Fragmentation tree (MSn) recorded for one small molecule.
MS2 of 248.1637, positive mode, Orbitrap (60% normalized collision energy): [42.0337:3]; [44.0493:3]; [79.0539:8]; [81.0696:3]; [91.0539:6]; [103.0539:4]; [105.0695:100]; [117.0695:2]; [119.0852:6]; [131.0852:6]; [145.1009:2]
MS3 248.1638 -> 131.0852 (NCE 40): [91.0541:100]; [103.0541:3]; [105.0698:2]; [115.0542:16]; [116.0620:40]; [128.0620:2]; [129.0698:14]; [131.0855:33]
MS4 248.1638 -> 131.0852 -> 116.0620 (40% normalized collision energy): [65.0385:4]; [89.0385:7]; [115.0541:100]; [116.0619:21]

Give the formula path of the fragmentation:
C15H22NO2+ -(C5H11NO2)-> C10H11+ -(CH3)-> C9H8+
Q: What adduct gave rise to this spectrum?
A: [M+H]+
Q: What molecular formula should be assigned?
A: C15H21NO2
Q: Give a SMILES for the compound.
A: Cc1ccc(C2C(C)CCCN2CC(=O)O)cc1
